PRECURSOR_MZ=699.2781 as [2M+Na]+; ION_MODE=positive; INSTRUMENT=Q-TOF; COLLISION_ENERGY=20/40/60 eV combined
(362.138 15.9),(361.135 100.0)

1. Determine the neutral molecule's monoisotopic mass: 338.1442
2. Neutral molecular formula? C17H20F2N2O3
